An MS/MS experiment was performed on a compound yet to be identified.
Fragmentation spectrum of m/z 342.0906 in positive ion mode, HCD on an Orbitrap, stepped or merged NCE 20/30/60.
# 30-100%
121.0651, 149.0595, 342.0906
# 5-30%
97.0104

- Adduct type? [M+H]+
- Which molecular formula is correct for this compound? C17H15N3O3S
- SMILES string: COC(=O)c1ccc(CSc2nc(=O)n3cccc(C)c3n2)cc1
